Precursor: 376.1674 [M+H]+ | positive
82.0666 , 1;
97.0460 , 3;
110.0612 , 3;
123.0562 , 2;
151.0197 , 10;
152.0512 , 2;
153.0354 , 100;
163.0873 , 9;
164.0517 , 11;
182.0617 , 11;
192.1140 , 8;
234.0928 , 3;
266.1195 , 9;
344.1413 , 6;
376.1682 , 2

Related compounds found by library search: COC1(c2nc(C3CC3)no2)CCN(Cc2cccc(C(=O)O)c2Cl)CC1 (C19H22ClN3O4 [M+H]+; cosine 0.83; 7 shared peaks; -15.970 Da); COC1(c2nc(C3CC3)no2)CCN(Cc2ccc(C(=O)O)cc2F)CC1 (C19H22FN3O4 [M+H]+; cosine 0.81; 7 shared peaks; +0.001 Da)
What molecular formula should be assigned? C19H22FN3O4
Functional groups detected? carboxylic acid; methoxy; tertiary amine; benzene ring; piperidine; aryl fluoride
Propose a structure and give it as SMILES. COC1(c2nc(C3CC3)no2)CCN(Cc2ccc(F)cc2C(=O)O)CC1
MS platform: Bruker timsTOF Pro 2
Which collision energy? 40 eV
Collision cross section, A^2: 191.8
